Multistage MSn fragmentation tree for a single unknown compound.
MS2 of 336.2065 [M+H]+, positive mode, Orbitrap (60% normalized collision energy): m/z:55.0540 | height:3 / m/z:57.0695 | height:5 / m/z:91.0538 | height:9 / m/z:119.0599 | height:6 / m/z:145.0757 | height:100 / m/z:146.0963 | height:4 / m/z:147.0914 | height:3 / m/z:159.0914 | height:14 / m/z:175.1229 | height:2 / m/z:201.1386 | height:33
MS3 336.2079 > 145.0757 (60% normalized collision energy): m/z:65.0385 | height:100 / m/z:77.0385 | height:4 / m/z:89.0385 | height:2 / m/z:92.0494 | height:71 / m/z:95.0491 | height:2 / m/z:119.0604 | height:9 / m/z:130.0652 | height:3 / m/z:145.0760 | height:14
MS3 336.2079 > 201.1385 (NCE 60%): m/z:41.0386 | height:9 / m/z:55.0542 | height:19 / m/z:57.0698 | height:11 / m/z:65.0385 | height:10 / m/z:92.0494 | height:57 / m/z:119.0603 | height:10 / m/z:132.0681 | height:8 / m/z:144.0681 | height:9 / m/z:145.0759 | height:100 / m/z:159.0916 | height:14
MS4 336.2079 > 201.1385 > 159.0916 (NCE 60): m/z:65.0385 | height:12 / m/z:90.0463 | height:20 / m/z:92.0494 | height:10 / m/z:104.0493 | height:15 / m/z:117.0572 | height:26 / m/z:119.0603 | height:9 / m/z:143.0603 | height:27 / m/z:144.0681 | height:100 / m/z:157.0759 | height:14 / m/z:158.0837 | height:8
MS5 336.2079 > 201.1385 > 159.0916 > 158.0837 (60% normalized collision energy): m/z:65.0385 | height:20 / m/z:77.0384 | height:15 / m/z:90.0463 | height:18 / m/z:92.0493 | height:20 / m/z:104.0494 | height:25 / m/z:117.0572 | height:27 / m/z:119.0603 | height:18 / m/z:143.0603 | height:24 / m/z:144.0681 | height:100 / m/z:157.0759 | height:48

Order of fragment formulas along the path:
C21H26N3O+ -(C12H17NO)-> C9H9N2+
C21H26N3O+ -(C8H9NO)-> C13H17N2+ -(C3H6)-> C10H11N2+ -(H)-> C10H10N2+
{"formula": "C21H25N3O", "smiles": "c1ccc2c(c1)nc(C(C)NC(=O)Cc1ccccc1)n2CC(C)C"}
